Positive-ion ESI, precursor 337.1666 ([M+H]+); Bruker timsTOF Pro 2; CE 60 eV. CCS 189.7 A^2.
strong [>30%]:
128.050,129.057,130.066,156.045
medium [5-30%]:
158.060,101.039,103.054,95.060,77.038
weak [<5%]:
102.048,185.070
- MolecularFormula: C19H20N4O2
- Give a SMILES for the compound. Cn1cc(C2CN(C(=O)c3ccc4ncccc4c3)CC2CO)cn1
